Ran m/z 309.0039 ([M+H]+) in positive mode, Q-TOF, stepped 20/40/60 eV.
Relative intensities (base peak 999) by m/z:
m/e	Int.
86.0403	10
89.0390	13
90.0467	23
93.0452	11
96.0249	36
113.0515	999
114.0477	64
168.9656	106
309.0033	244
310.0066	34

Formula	C13H10BrFN2O
Groups	amide, benzene ring, pyridine, aryl fluoride, aryl bromide
Smiles	O=C(Cc1cccc(Br)c1)Nc1ccncc1F
